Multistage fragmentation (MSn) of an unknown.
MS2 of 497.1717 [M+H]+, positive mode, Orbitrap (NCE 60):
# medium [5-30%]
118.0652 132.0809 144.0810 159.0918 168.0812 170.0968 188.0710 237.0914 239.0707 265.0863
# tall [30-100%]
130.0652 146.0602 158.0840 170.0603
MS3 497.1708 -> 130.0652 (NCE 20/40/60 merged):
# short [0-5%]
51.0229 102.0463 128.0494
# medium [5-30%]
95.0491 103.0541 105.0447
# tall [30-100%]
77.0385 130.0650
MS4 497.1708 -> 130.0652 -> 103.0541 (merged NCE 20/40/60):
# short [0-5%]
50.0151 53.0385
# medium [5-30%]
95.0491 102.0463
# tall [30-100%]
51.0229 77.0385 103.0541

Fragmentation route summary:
C29H25N2O6+ -(C20H17NO6)-> C9H8N+ -(CHN)-> C8H7+
{"formula": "C29H24N2O6", "smiles": "CC(Oc1ccc2c(-c3ccccc3)cc(=O)oc2c1)C(=O)NC(Cc1c[nH]c2ccccc12)C(=O)O", "name": "EiM07-19711"}
